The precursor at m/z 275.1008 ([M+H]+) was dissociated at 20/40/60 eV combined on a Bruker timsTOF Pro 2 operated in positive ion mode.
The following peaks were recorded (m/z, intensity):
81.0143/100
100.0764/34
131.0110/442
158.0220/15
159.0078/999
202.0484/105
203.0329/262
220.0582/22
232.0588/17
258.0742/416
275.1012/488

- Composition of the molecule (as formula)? C12H13F3N2O2
- Inferred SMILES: NCC1CN(C(=O)c2cc(F)c(F)c(F)c2)CCO1
